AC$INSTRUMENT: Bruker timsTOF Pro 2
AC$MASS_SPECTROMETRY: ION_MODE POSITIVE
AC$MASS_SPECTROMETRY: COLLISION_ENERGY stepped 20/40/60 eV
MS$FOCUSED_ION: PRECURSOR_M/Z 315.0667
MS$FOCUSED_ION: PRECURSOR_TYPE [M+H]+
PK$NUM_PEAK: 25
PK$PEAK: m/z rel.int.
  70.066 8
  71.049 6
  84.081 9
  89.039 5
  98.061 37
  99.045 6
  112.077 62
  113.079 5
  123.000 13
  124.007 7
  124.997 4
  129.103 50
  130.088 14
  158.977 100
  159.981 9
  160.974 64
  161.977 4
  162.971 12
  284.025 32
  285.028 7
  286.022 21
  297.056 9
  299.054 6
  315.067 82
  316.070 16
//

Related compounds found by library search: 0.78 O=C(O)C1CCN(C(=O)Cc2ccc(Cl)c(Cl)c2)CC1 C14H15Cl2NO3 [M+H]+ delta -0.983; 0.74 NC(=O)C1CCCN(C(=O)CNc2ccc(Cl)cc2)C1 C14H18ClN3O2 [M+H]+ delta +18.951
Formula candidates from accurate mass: C14H16Cl2N2O2 (+1.7 ppm), C20H11ClN2 (-5.3 ppm), C14H11N4O3P (+8.1 ppm), C14H19O2PS2 (+9.6 ppm); 82 CHNOPSFCl formulas within 10 ppm
Molecular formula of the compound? C14H16Cl2N2O2
PRECURSOR_FORMULA: C14H17Cl2N2O2+
In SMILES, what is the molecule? O=C(Cc1cc(Cl)ccc1Cl)NC1CCC(=O)N(C)C1
Annotated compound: 2-(2,5-dichlorophenyl)-N-(1-methyl-6-oxopiperidin-3-yl)acetamide
